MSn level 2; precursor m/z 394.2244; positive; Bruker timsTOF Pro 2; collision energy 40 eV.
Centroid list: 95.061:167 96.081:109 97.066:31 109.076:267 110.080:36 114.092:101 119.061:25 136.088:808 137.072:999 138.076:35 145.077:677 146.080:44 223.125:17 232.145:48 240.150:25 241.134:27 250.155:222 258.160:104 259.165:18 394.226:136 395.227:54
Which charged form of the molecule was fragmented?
[M+H]+
Assign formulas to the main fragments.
258.160 C15H20N3O+, 250.155 C13H20N3O2+, 145.077 C9H9N2+, 137.072 C7H9N2O+, 136.088 C7H10N3+, 109.076 C6H9N2+, 96.081 C6H10N+, 95.061 C5H7N2+
What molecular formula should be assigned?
C22H27N5O2
Can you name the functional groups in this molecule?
amide; alcohol; benzene ring; imidazole; pyrazole
Which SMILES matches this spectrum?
Cc1cc(CCC(=O)NC2CC(Cn3ccnc3-c3ccccc3)CC2O)[nH]n1
